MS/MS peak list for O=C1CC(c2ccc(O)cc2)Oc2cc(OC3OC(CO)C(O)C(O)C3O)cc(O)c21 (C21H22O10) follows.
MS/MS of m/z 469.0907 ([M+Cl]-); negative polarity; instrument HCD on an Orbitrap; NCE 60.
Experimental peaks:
big peaks [>30%]: 151.004 [C7H3O4-], 119.050 [C8H7O-], 271.062 [C15H11O5-]
mid-size peaks [5-30%]: 107.014 [C6H3O2-], 93.034 [C6H5O-], 177.019 [C9H5O4-], 83.014 [C4H3O2-]
